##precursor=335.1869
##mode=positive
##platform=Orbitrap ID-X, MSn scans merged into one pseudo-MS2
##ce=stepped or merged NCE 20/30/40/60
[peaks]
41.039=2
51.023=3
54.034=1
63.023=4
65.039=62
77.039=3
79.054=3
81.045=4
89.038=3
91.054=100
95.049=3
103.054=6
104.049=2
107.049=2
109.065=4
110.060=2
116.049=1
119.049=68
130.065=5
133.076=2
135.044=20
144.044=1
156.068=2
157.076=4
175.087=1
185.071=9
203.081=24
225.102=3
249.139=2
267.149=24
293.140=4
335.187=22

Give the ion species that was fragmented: [M+H]+. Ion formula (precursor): C20H23N4O+. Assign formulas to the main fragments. 267.149 C17H19N2O+, 119.049 C8H7O+, 91.054 C7H7+. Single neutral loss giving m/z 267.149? C3H4N2. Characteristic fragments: 91.054 = benzyl/tropylium. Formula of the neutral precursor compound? C20H22N4O. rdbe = 12. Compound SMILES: CC(C)N(Cc1ccccn1)C(=O)c1cccc(Cn2ccnc2)c1. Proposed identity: 3-[(1H-imidazol-1-yl)methyl]-N-(propan-2-yl)-N-[(pyridin-2-yl)methyl]benzamide.
